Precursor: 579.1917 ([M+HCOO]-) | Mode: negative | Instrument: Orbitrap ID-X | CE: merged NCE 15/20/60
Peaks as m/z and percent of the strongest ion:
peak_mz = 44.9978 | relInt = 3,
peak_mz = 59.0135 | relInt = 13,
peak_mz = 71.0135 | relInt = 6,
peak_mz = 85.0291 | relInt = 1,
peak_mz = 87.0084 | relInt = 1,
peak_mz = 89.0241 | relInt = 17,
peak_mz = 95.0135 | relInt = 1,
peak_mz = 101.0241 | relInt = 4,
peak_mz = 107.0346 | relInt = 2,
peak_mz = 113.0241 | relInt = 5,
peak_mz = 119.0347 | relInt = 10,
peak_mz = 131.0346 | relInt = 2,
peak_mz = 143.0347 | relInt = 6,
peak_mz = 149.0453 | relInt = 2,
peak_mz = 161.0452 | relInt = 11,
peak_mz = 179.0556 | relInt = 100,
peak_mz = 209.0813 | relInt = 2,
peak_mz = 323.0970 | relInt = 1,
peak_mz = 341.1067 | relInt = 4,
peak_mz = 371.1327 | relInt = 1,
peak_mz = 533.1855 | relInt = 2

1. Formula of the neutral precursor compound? C23H34O14
2. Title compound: Isosyringinoside
3. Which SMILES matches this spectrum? COc1cc(C=CCOC2OC(CO)C(O)C(O)C2O)cc(OC)c1OC1OC(CO)C(O)C(O)C1O
